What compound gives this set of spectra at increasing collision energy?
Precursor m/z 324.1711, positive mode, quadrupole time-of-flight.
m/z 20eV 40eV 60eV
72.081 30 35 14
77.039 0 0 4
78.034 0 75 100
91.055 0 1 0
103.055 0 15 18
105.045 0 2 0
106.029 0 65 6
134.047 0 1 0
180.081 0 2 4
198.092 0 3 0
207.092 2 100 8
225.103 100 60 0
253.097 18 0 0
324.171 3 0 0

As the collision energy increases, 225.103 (C14H13N2O+) gives way to 78.034 (C5H4N+) as the dominant ion.
adduct	[M+H]+
fragments	253.097 C15H13N2O2+, 225.103 C14H13N2O+, 207.092 C14H11N2+, 106.029 C6H4NO+, 103.055 C8H7+, 78.034 C5H4N+, 72.081 C4H10N+
formula	C19H21N3O2
smiles	O=C(NC(Cc1ccccc1)C(=O)N1CCCC1)c1ccccn1
